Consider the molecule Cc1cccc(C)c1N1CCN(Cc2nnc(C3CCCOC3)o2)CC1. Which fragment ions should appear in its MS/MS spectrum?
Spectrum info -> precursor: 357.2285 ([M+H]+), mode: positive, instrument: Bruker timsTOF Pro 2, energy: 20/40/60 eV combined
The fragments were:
(117.0577,4%);(132.0816,11%);(144.0815,5%);(145.0892,8%);(160.1129,32%);(188.1315,16%);(203.1552,100%);(357.2289,30%)
